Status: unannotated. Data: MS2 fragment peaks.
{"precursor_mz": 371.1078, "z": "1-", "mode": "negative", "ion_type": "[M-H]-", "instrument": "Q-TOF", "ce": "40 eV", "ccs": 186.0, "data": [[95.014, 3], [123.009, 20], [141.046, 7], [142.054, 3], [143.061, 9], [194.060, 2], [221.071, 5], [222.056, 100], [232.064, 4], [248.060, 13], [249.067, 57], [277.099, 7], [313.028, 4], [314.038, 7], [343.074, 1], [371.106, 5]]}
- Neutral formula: C19H20N2O4S
- Please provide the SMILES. CCOc1ccc(OCC)c(S(=O)(=O)Nc2cnc3ccccc3c2)c1
